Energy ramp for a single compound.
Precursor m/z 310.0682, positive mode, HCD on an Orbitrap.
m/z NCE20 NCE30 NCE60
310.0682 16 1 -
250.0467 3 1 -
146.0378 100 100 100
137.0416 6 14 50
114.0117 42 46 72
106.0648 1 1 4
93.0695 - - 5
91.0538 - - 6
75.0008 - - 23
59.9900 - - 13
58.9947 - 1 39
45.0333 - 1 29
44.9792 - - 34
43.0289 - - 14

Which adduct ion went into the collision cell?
[M+H]+
Which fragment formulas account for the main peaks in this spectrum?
146.0378 C4H8N3OS+, 137.0416 C8H9S+, 114.0117 C3H4N3S+, 59.9900 CH2NS+, 58.9947 C2H3S+, 45.0333 C2H5O+, 44.9792 CHS+
What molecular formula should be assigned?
C13H15N3O2S2
Which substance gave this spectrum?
N-(5-Methoxymethyl-[1,3,4]thiadiazol-2-yl)-2-p-tolylsulfanyl-acetamide
Assigned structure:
COCc1nnc(NC(=O)CSc2ccc(C)cc2)s1
